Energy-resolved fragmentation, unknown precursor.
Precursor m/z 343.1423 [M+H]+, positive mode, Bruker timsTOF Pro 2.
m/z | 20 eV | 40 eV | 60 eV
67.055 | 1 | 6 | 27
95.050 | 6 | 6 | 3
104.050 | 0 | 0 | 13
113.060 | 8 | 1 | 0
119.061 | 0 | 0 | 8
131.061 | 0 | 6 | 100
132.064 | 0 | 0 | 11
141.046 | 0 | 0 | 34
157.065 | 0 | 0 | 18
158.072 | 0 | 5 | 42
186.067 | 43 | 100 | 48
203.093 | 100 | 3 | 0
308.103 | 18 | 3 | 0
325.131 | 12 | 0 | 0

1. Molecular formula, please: C17H18N4O4
2. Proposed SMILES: n1(-c2ccccc2NC(=O)C2CCC(C(=O)O)C2)ccc(C(N)=O)n1
